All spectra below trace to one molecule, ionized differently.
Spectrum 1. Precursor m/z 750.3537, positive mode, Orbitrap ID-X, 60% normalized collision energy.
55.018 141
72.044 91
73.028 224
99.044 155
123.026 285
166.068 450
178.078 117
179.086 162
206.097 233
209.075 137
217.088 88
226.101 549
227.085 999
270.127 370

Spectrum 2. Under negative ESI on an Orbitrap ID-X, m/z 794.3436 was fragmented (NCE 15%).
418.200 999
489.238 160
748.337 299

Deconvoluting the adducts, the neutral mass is 749.3464 from 750.3537 as [M+H]+; 749.3454 from 794.3436 as [M+HCOO]-.
FORMULA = C39H51N5O8S
FRAGMENTS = from the [M+HCOO]- precursor, 748.337 C39H50N5O8S-, 418.200 C18H32N3O6S-
SMILES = O=C(CCCCC1SCC2NC(=O)NC21)NCCOCCOCCOCCOCCC(=O)NCCC(=O)N1Cc2ccccc2C#Cc2ccccc21
NAME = DBCO-PEG4-Biotin
